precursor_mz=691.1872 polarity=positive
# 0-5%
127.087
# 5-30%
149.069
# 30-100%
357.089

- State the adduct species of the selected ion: [2M+Na]+
- Empirical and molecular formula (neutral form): C16H18N2O4S
- Calculated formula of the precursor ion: C32H36N4NaO8S2+
- What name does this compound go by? (1-carbamoylpyrrolidin-2-yl)methyl 5-(5-methylfuran-2-yl)thiophene-2-carboxylate
- Proposed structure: Cc1ccc(-c2ccc(C(=O)OCC3CCCN3C(N)=O)s2)o1
- Instrument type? Bruker timsTOF Pro 2
- Collision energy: 40 eV
- Collision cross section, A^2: 251.8
